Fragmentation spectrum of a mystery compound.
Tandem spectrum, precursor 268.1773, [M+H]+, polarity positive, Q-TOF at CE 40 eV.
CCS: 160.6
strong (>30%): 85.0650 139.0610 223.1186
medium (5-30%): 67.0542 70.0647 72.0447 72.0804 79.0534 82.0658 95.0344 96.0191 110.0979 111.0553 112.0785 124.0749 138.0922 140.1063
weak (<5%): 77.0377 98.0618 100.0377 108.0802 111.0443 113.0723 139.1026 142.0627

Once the [M+H]+ adduct is accounted for, M = 268.1773 - 1.0073 = 267.1700 Da.
10 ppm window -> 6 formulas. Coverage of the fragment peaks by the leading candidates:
C12H21N5O2 +1.9 ppm, 43%
C9H22FN5O3 -2.4 ppm, 25%
C11H25NO6 +6.9 ppm, 41%
Alternative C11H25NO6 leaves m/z 111.0553 unexplained; C12H21N5O2 annotates it as C5H7N2O+.
The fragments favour C12H21N5O2 (+1.9 ppm; RDBE 5).
Interpreting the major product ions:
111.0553 C5H7N2O+, loss of C7H15N3O
96.0191 C3H2N3O+, loss of C9H20N2O
85.0650 C5H9O+, loss of C7H13N5O
72.0804 C4H10N+, loss of C8H12N4O2
67.0542 C5H7+, loss of C7H15N5O2
Substructures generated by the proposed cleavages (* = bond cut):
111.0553 *C(=O)N(*)CCN(C)C
96.0191 *C(=O)c1c[nH]nn1
85.0650 *CC1CCCO1
72.0804 *CCN(C)C
Hence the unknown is CN(C)CCN(CC1CCCO1)C(=O)c1c[nH]nn1, corresponding to C12H21N5O2.
Stereo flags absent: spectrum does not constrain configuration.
